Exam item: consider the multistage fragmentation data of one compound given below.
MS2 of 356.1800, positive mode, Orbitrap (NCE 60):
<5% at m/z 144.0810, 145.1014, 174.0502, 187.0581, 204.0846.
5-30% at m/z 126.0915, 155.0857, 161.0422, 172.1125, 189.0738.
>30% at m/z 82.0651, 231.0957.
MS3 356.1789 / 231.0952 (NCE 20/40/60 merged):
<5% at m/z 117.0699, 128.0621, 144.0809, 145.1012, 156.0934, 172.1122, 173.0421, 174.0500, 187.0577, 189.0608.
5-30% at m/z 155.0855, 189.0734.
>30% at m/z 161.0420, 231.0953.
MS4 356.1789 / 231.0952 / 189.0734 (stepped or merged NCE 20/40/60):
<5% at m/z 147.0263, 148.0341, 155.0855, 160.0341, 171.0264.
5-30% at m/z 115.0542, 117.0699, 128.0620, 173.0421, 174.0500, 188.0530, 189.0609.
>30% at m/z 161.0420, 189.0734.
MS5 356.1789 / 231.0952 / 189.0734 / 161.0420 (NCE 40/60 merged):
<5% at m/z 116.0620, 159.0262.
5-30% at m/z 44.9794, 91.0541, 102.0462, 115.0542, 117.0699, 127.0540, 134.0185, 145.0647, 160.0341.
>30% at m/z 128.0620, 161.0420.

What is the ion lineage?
C20H26N3OS+, minus C7H11NO gives C13H15N2S+, minus CH2N2 gives C12H13S+, minus C2H4 gives C10H9S+
{"adduct": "[M+H]+", "formula": "C20H25N3OS", "name": "N-[4-(2,3-dihydro-1H-inden-5-yl)-5-methyl-1,3-thiazol-2-yl]-3-(pyrrolidin-3-yl)propanamide", "smiles": "Cc1sc(NC(=O)CCC2CCNC2)nc1-c1ccc2c(c1)CCC2"}
